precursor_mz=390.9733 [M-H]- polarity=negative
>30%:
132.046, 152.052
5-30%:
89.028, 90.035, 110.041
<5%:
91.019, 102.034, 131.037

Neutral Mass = 391.9801
Formula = C14H11Cl2FN2O4S
Fragments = 152.052 C8H7FNO-; 110.041 C6H5FN-; 90.035 C6H4N-
Smiles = CC(=O)Nc1cc(S(=O)(=O)Nc2cc(Cl)c(Cl)cc2O)ccc1F
Instrument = Bruker timsTOF Pro 2
Collision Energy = 60 eV
Ccs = 176.5
